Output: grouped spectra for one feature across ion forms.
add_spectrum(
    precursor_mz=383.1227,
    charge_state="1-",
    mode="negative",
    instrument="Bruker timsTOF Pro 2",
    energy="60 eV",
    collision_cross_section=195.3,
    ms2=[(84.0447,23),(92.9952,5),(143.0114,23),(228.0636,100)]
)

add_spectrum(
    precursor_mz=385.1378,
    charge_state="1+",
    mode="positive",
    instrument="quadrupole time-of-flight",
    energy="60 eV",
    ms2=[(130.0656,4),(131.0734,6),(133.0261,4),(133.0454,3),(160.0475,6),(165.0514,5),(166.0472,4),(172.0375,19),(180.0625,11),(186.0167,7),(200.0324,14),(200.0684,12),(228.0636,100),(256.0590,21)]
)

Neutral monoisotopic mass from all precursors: 384.1300 from 383.1227 as [M-H]-, 384.1305 from 385.1378 as [M+H]+.
Formula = C18H19F3N2O4
Fragments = from the [M+H]+ precursor, 256.0590 C12H9F3NO2+; 228.0636 C11H9F3NO+; 200.0684 C10H9F3N+; 200.0324 C9H5F3NO+; 172.0375 C8H5F3N+
Smiles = C1CCC(C(=O)O)CN1C(=O)c1cc(N2CCCC2=O)cc(C(F)(F)F)c1
